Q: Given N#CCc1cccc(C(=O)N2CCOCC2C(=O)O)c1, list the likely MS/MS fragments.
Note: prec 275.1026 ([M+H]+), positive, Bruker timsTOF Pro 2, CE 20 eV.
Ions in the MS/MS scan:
144.0454;1.00 229.0975;0.11 86.0606;0.05 116.0502;0.04 275.1024;0.02
